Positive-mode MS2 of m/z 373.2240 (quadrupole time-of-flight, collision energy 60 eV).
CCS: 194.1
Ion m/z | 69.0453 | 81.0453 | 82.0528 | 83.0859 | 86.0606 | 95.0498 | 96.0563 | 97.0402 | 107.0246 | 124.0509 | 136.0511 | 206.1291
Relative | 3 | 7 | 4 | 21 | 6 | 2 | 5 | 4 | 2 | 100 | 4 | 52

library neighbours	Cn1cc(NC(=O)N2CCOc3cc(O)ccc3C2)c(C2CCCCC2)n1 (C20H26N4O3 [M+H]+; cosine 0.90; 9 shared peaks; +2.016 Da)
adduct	[M+H]+
neutral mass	372.2161
candidate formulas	C20H28N4O3 (+1.6 ppm), C17H35ClF2N2S (-2.8 ppm), C20H36O2S2 (+2.8 ppm), C18H25FN8 (-5.1 ppm), C17H34F2O4S (+5.7 ppm); 48 CHNOPSFCl formulas within 10 ppm
formula	C20H28N4O3
fragments	206.1291 C11H16N3O+; 124.0509 C5H6N3O+; 86.0606 C4H8NO+; 83.0859 C6H11+; 81.0453 C4H5N2+
groups	urea; morpholine; furan; pyrazole
smiles	Cc1ccc(C2COCCN2C(=O)Nc2cn(C)nc2C2CCCCC2)o1
